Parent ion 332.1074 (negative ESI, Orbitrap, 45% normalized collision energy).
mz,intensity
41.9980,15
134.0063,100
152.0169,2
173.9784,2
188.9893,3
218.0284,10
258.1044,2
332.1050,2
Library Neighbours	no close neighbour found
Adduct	[M-H]-
Formula	C16H19N3O3S
Fragments	41.9980 CNO-
Rdbe	9
Smiles	COC(=O)N1CCC(CNC(=O)c2ccc3ncsc3c2)CC1
